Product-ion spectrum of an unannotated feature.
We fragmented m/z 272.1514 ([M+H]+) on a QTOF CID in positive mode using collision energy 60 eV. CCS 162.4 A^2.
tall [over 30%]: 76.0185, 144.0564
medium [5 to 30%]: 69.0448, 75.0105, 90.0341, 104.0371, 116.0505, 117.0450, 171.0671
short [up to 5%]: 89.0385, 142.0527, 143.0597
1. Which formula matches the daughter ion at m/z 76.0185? C5H2N+
2. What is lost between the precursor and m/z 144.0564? C6H12N2O
3. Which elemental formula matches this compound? C14H17N5O
4. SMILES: CC1CNCCN1C(=O)c1cc(-n2cccn2)ccn1
5. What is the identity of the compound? 2-methyl-1-[4-(1H-pyrazol-1-yl)pyridine-2-carbonyl]piperazine
